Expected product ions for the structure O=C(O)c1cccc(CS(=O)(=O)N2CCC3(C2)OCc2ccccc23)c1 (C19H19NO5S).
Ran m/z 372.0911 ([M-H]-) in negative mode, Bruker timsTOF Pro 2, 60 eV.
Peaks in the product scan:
+++ [>30%]: 90.0480 | ++ [5-30%]: 63.9628, 64.9705, 117.0703, 121.0293, 127.0554, 134.0383, 144.0798, 145.0671, 154.0104 | + [<5%]: 77.0394, 78.9736, 130.0439, 142.0672, 143.0508, 153.0008, 170.0283, 172.0772, 238.0563
CCS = 183.7
